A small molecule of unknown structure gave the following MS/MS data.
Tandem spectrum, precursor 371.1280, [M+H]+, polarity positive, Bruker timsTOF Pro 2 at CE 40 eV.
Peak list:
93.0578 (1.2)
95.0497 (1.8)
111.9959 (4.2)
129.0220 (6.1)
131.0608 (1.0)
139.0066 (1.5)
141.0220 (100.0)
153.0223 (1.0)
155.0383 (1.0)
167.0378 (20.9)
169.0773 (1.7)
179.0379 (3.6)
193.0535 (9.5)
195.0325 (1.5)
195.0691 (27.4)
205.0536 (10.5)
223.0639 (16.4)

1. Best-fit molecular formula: C19H19ClN4O2
2. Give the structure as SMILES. COc1ccccc1-c1noc(C2CCN(c3ccc(Cl)cn3)CC2)n1
